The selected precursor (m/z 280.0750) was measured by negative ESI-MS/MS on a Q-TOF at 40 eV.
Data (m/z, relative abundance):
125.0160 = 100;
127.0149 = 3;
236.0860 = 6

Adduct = [M-H]-
Formula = C14H16ClNO3
Neutral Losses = CO2 (carbon dioxide) to 236.0860
Smiles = Cc1cc(Cl)ccc1C(=O)N1CCCC1CC(=O)O
